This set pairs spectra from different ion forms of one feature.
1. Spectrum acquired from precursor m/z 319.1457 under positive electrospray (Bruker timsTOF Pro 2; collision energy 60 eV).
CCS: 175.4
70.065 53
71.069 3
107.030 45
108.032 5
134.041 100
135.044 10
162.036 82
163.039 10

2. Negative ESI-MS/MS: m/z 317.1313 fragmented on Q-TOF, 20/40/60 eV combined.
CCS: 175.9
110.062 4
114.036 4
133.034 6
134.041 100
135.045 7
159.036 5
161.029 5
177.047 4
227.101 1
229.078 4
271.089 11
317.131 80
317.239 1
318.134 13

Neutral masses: 318.1384 from 319.1457 as [M+H]+; 318.1386 from 317.1313 as [M-H]-.
{"formula": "C17H19FN2O3", "fragments": "from the [M+H]+ precursor, 162.036 C9H5FNO+; 134.041 C8H5FN+; 70.065 C4H8N+", "smiles": "CCOC(=O)CC1CCCN1C(=O)c1c[nH]c2cc(F)ccc12", "name": "ethyl 2-[1-(6-fluoro-1H-indole-3-carbonyl)pyrrolidin-2-yl]acetate"}
